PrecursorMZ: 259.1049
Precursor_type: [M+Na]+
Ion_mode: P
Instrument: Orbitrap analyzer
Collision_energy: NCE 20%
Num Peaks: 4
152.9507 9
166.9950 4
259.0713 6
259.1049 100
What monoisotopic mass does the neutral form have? 236.1161. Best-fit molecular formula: C12H16N2O3.
